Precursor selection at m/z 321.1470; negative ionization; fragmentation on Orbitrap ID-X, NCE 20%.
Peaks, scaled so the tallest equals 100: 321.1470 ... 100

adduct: [M-H]-
neutral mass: 322.1542
formula: C17H18N6O
